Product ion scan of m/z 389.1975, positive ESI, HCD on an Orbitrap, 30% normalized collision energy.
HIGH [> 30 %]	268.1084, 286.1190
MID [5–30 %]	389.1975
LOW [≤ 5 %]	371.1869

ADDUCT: [M+H]+
FORMULA: C23H24N4O2
FRAGMENTS: 268.1084 C15H14N3O2+
SMILES: CCN(C(=O)c1cc2c(=O)n(CC(C)C)c3ccccc3n2n1)c1ccccc1
NAME: N-ETHYL-5-(2-METHYLPROPYL)-4-OXO-N-PHENYL-4H,5H-PYRAZOLO[1,5-A]QUINOXALINE-2-CARBOXAMIDE
